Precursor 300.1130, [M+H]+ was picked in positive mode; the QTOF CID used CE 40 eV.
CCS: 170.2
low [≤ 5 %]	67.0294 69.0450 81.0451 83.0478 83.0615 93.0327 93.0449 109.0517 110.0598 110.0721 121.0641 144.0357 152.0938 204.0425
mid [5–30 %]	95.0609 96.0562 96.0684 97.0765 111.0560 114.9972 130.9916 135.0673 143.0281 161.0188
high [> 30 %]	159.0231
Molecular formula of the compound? C11H17N5O3S. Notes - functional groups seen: aniline nitrogen, sulfonamide, pyrazole. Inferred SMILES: CCn1cc(S(=O)(=O)Nc2noc(C(C)(C)C)n2)cn1.
